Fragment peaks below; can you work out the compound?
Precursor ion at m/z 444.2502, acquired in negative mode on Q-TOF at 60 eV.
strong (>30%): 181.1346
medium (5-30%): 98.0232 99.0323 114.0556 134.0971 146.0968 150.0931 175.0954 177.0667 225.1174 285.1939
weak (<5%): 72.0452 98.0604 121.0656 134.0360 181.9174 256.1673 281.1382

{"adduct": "[M+HCOO]-", "neutral_mass": "399.2522", "formula": "C23H33N3O3", "smiles": "c1c(C)cc(C)cc1C(C)NC(=O)C12CC(CNC(C)=O)(C1)OC21CCNCC1"}
